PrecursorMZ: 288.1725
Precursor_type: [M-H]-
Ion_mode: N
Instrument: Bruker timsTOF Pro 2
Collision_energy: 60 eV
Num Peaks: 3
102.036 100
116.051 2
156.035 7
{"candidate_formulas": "C16H23N3O2 (+2.6 ppm), C14H28NO3P (-3.1 ppm), C11H23F4N3O (+7.1 ppm), C11H21F2N7 (-9.9 ppm); 10 CHNOPSFCl formulas within 10 ppm", "formula": "C16H23N3O2", "fragments": "156.035 C9H4N2O-; 102.036 C7H4N-", "smiles": "CCN(CC(C)(C)O)C(=O)NC(C)c1cccc(C#N)c1"}
